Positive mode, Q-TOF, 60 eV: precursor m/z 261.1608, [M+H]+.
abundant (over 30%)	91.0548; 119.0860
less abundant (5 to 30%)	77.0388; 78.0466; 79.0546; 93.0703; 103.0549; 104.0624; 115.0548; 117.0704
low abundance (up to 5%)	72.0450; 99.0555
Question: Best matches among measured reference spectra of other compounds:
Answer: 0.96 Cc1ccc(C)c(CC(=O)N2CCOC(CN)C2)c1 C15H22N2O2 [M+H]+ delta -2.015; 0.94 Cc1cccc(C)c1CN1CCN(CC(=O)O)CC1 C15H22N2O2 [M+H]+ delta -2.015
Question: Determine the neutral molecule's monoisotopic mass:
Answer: 260.1525
Question: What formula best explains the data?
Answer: C15H20N2O2
Question: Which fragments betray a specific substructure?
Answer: 91.0548 = benzyl/tropylium; 77.0388 = phenyl
Question: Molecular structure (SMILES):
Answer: Cc1ccc(CCC(=O)N2CCNC(=O)C2)c(C)c1
Question: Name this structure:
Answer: 4-[3-(2,4-dimethylphenyl)propanoyl]piperazin-2-one
